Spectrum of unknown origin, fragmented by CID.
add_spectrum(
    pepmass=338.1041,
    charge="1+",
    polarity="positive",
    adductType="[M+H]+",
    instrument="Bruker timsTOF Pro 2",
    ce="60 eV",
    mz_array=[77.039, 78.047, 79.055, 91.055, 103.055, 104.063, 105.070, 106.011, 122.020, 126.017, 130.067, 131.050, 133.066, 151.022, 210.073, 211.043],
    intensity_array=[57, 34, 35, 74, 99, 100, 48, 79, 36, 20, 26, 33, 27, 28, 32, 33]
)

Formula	C14H18F3NO3S
Smiles	CCc1ccc(C(=O)N(CC)CC(F)(F)F)cc1S(C)(=O)=O
